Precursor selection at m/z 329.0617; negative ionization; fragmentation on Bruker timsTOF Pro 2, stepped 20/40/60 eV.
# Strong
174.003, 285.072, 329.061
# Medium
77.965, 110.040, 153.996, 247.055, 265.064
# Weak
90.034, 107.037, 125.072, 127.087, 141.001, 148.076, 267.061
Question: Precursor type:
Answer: [M-H]-
Question: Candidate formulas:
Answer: C13H15FN2O5S (+1.2 ppm), C11H12F2N6O2S (-6.3 ppm), C19H10F4O (+6.7 ppm), C13H22Cl2FO2P (-8.7 ppm); 91 CHNOPSFCl formulas within 10 ppm
Question: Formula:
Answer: C13H15FN2O5S
Question: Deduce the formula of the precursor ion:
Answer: C13H14FN2O5S-
Question: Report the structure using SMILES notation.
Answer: NC(=O)C1CCC(NS(=O)(=O)c2ccc(C(=O)O)cc2F)C1
